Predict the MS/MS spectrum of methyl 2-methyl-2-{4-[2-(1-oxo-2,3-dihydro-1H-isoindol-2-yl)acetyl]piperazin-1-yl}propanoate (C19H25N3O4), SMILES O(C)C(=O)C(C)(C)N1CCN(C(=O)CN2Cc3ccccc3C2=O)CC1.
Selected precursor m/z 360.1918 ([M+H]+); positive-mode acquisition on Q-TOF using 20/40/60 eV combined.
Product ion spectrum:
146.0607 999 C9H8NO+
360.1928 366 C19H26N3O4+
174.0556 127 C10H8NO2+
91.0547 98 C7H7+
187.1447 67 C9H19N2O2+
300.1714 53 C17H22N3O2+
127.1234 40 C7H15N2+
119.0497 39 C8H7O+
